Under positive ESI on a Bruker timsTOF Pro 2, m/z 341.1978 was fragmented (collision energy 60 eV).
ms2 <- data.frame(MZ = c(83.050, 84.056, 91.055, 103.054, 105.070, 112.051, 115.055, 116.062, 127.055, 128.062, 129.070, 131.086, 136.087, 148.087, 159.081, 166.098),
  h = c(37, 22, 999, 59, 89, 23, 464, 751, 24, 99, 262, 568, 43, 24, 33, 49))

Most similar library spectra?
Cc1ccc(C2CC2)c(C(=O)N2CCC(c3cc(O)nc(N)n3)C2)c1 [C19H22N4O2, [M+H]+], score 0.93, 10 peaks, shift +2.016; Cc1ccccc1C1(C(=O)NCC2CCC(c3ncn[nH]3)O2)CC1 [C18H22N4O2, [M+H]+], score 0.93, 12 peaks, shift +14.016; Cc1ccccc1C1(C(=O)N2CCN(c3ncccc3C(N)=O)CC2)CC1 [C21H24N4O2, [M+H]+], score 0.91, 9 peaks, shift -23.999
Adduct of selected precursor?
[M+H]+
Which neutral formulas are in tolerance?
C14H27F3N4S (-1.0 ppm), C19H24N4O2 (+1.8 ppm), C16H34ClO3P (-8.5 ppm); 37 CHNOPSFCl formulas within 10 ppm
Elemental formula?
C19H24N4O2
What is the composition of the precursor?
C19H25N4O2+
For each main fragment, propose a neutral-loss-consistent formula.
131.086 C10H11+; 129.070 C10H9+; 128.062 C10H8+; 116.062 C9H8+; 115.055 C9H7+; 105.070 C8H9+; 103.054 C8H7+; 91.055 C7H7+
Any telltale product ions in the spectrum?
91.055 = benzyl/tropylium
Compound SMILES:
Cc1ccc(C2CC2)c(C(=O)NCC2CCOC2c2nnc(C)[nH]2)c1
